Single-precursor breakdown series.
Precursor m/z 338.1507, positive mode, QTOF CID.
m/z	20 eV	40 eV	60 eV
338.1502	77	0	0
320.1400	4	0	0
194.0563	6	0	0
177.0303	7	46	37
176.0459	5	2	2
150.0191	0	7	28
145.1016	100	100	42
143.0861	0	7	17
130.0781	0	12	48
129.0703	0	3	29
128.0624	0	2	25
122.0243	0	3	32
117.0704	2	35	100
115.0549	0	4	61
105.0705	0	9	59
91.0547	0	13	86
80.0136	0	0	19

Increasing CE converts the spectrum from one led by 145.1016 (C11H13+) to one led by 117.0704 (C9H9+).
Question: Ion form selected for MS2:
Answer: [M+H]+
Question: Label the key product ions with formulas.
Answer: 177.0303 C8H5N2O3+, 145.1016 C11H13+, 143.0861 C11H11+, 130.0781 C10H10+, 129.0703 C10H9+, 128.0624 C10H8+, 117.0704 C9H9+, 115.0549 C9H7+
Question: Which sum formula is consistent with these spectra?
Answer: C19H19N3O3
Question: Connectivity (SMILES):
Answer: Cc1oc2nc[nH]c(=O)c2c1C(=O)NCC1CCCc2ccccc21
